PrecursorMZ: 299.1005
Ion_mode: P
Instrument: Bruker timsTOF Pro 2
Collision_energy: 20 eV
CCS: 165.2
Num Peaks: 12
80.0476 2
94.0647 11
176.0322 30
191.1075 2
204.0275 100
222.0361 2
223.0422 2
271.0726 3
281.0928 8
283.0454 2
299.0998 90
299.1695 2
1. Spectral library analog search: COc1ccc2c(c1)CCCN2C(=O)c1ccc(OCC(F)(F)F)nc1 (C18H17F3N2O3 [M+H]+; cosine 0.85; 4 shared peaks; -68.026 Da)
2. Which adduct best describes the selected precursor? [M+H-H2O]+
3. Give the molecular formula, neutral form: C14H15F3N2O3
4. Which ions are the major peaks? 281.0928 C14H12F3N2O+, 204.0275 C8H5F3NO2+, 176.0322 C7H5F3NO+, 94.0647 C6H8N+
5. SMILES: O=C(c1ccc(OCC(F)(F)F)cn1)N1CC(O)C2(CC2)C1
